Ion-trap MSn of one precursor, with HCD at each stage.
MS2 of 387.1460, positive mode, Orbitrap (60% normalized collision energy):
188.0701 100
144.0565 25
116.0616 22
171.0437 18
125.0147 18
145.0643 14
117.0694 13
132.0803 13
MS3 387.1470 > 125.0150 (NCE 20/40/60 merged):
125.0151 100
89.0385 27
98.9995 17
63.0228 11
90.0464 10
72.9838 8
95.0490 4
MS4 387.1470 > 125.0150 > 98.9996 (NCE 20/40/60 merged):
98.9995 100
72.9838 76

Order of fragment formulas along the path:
C21H24ClN2O3+ -(C14H18N2O3)-> C7H6Cl+ -(C2H2)-> C5H4Cl+
- Precursor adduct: [M+H]+
- Which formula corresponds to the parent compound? C21H23ClN2O3
- Compound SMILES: O=C1CCCc2cc(C(=O)N(CCCO)Cc3cccc(Cl)c3)ccc2N1
